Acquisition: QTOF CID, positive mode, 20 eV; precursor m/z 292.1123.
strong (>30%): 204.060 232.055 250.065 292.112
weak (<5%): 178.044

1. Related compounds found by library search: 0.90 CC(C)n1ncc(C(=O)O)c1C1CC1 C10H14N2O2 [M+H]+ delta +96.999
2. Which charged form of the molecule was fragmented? [M+H]+
3. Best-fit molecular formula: C14H17N3O2S
4. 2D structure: CCCOC(=O)C(C)Sc1ncn(-c2ccccc2)n1
5. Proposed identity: propyl 2-[(1-phenyl-1H-1,2,4-triazol-3-yl)sulfanyl]propanoate
